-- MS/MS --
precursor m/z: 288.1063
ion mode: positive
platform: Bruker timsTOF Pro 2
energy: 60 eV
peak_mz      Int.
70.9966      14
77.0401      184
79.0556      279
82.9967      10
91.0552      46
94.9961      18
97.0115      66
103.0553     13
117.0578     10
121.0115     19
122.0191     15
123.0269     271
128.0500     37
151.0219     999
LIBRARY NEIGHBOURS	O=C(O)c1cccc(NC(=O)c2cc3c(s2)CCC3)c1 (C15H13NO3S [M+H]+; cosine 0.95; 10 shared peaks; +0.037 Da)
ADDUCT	[M+H]+
FORMULA	C16H17NO2S
PRECURSOR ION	C16H18NO2S+
GROUPS	amide, alcohol, benzene ring, thiophene
SMILES	O=C(Nc1cccc(CCO)c1)c1cc2c(s1)CCC2
